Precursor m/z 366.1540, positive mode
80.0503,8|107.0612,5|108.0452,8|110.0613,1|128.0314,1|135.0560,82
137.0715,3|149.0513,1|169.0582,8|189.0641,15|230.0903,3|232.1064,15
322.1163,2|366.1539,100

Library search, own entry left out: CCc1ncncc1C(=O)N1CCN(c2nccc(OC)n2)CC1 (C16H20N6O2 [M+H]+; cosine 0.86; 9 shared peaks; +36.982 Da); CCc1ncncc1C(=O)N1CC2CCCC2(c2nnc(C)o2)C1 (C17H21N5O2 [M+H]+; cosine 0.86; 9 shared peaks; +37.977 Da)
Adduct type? [M+H]+
Elemental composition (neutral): C17H18F3N5O
Rings/DBs: 10
Output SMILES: n1cccc(C(F)(F)F)c1N1CCN(C(=O)c2c(C)ncnc2C)CC1
Name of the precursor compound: 4,6-dimethyl-5-{4-[3-(trifluoromethyl)pyridin-2-yl]piperazine-1-carbonyl}pyrimidine
Instrument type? Bruker timsTOF Pro 2
CE: 20/40/60 eV combined
Collision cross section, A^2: 185.2
